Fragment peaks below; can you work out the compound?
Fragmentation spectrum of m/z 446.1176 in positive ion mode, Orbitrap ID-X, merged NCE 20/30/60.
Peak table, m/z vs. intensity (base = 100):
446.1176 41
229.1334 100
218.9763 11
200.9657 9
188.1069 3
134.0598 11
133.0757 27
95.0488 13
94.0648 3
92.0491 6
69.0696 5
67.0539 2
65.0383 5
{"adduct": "[M+H]+", "neutral_mass": "445.1113", "precursor_ion": "C20H25BrN5O2+", "formula": "C20H24BrN5O2", "rdbe": "11", "name": "N-(4-{N-[(4-bromo-1,5-dimethyl-1H-pyrazol-3-yl)carbonyl]ethanehydrazonoyl}phenyl)cyclopentanecarboxamide", "smiles": "c1cc(NC(=O)C2CCCC2)ccc1C(C)=NNC(=O)c1nn(C)c(C)c1Br"}
